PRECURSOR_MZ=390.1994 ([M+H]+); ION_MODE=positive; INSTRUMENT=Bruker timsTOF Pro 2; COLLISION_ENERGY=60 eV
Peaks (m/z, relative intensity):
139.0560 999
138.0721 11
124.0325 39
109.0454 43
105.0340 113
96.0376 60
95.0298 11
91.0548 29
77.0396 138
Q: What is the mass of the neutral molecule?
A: 389.1915
Q: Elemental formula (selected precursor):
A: C21H26F2N3O2+
Q: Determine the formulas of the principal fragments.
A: 105.0340 C7H5O+
Q: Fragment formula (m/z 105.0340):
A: C7H5O+
Q: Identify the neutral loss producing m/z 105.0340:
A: C14H21F2N3O
Q: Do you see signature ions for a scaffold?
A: 91.0548 = benzyl/tropylium
Q: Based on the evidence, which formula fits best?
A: C21H25F2N3O2
Q: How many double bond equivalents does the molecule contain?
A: 10
Q: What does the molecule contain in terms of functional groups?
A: amide, methoxy, secondary amine, aniline nitrogen, benzene ring, piperazine, aryl fluoride
Q: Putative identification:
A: 3-{[(3-fluoro-4-methoxyphenyl)methyl]amino}-1-[4-(4-fluorophenyl)piperazin-1-yl]propan-1-one
Q: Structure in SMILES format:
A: COc1ccc(CNCCC(=O)N2CCN(c3ccc(F)cc3)CC2)cc1F
